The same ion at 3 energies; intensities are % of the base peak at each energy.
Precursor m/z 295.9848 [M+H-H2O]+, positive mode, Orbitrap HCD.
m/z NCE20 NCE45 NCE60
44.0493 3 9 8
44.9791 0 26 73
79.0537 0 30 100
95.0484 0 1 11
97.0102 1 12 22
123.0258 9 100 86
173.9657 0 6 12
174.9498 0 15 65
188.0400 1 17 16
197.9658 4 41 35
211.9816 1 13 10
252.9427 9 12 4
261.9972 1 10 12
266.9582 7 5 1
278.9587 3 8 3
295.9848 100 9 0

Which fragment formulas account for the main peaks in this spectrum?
211.9816 C7H7BrN3+; 197.9658 C6H5BrN3+; 173.9657 C4H5BrN3+; 123.0258 C7H7S+; 97.0102 C5H5S+
Give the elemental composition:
C11H12BrN3OS
What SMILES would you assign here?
CC(O)(CNc1ncc(Br)cn1)c1cccs1
